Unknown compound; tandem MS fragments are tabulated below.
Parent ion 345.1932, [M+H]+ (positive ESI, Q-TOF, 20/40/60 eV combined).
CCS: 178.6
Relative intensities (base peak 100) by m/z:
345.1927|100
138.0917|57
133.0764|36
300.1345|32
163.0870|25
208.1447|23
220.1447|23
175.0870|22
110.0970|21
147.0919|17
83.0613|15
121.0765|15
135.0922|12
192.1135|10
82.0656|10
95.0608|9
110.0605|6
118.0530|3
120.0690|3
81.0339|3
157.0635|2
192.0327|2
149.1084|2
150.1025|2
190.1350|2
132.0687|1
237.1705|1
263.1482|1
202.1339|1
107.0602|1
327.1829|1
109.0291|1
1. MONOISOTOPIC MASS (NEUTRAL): 344.1848
2. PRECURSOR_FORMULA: C18H25N4O3+
3. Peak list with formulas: 300.1345 C16H18N3O3+; 220.1447 C12H18N3O+; 208.1447 C11H18N3O+; 175.0870 C10H11N2O+; 163.0870 C9H11N2O+; 138.0917 C8H12NO+; 133.0764 C8H9N2+; 110.0970 C7H12N+
4. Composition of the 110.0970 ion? C7H12N+
5. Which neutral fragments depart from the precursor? C2H7N (dimethylamine or ethylamine) to 300.1345
6. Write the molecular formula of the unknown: C18H24N4O3
7. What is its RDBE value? 9
8. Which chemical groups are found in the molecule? amide; lactam; furan; imidazole
9. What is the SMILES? c1cn(C)c(C2C(CNC(=O)Cc3ccco3)CCC(=O)N2CC)n1
10. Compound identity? N-{[(2S,3R)-1-ethyl-2-(1-methyl-1H-imidazol-2-yl)-6-oxopiperidin-3-yl]methyl}-2-(furan-2-yl)acetamide
